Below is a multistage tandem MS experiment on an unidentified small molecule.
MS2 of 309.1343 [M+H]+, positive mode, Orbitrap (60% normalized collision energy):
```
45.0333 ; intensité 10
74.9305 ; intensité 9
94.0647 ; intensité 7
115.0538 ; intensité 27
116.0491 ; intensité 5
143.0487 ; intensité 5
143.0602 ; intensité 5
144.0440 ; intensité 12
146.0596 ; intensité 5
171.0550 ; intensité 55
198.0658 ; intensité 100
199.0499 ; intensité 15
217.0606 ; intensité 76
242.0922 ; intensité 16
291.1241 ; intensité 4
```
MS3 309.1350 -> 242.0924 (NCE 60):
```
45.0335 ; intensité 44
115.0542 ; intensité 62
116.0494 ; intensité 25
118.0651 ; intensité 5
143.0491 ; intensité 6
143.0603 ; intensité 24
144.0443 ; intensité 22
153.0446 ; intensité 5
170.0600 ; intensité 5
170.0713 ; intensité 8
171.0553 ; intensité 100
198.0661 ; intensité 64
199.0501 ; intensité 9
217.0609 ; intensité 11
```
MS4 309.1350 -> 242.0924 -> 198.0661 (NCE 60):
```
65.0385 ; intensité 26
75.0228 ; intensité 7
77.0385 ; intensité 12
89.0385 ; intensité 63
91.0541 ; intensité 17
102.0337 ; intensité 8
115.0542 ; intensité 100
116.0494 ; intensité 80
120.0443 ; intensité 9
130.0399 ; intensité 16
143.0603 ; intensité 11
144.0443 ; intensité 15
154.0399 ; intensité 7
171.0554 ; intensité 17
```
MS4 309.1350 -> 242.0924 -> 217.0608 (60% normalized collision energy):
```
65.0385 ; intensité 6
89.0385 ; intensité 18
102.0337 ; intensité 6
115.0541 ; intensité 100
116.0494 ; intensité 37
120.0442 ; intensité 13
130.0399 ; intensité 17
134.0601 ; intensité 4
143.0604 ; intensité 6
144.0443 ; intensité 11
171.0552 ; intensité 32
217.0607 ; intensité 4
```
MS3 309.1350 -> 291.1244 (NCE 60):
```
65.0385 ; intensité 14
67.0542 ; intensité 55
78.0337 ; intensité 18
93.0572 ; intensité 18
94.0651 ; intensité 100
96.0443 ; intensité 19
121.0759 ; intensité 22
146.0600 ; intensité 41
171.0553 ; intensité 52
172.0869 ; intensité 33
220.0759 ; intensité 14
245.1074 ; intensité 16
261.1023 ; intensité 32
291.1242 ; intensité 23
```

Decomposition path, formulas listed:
C17H17N4O2+ -(C4H5N)-> C13H12N3O2+ -(C2H4O)-> C11H8N3O+
C17H17N4O2+ -(H2O)-> C17H15N4O+
1. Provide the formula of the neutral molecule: C17H16N4O2
2. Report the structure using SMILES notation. c1cccn1CCNC(=O)c1[nH]nc2c1COc1ccccc1-2
